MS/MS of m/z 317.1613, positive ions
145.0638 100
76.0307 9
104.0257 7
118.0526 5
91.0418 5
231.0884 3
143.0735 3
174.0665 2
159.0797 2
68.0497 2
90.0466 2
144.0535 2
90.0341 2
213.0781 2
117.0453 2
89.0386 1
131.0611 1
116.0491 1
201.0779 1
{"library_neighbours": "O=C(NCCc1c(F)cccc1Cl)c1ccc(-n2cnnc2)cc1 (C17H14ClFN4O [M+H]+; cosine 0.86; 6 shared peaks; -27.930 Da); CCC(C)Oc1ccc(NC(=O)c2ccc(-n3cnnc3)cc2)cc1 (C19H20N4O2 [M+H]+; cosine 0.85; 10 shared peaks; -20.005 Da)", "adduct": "[M+H]+", "neutral_mass": "316.1535", "candidate_formulas": "C16H20N4O3 (+1.5 ppm), C16H28O2S2 (+3.0 ppm), C13H24ClF3N2O (+3.5 ppm); 36 CHNOPSFCl formulas within 10 ppm", "formula": "C16H20N4O3", "smiles": "c1cc(-n2cnnc2)ccc1C(=O)N1CC(OC)CC1COC", "instrument": "Bruker timsTOF Pro 2", "collision_energy": "60 eV", "ccs": "186.4"}
